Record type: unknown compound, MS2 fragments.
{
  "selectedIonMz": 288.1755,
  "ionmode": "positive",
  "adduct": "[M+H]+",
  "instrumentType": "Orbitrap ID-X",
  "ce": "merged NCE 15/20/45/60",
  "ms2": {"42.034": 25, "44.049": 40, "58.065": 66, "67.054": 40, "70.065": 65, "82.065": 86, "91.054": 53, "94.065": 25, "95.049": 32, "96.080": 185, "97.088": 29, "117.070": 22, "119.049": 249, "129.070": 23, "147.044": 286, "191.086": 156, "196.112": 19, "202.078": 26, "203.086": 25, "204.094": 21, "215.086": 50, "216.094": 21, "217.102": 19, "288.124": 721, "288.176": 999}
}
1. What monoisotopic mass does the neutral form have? 287.1674
2. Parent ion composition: C21H22N+
3. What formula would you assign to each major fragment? 191.086 C15H11+; 96.080 C6H10N+; 82.065 C5H8N+
4. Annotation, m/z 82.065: C5H8N+
5. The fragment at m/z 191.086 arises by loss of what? C6H11N
6. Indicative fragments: 91.054 = benzyl/tropylium
7. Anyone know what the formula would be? C21H21N
8. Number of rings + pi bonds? 12
9. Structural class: Benzenoids / Dibenzocycloheptenes
10. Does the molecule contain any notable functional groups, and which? tertiary amine, benzene ring
11. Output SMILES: CN1CCC(=C2c3ccccc3C=Cc3ccccc32)CC1
12. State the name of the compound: Cyproheptadine
